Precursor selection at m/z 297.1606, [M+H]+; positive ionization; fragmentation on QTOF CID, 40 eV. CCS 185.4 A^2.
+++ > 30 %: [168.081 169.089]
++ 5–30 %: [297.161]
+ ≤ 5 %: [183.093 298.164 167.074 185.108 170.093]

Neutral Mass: 296.1525
Precursor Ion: C18H21N2O2+
Fragments: 185.108 C12H13N2+, 183.093 C12H11N2+, 168.081 C12H10N+, 167.074 C12H9N+
Formula: C18H20N2O2
Rdbe: 10
Groups: amide, benzene ring, pyridine
Smiles: O=C(NCc1ccc(-c2cccnc2)cc1)C1CCCOC1
